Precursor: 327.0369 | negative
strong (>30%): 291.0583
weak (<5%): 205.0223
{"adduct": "[M+Cl]-", "formula": "C11H11F3N2O4", "class": "Trifluoromethylbenzenes", "groups": "amide; alcohol; nitro; benzene ring; trifluoromethyl", "name": "Hydroxyflutamide", "smiles": "CC(C)(O)C(=O)Nc1ccc([N+](=O)[O-])c(C(F)(F)F)c1", "instrument": "Orbitrap ID-X", "collision_energy": "20% (normalized)"}
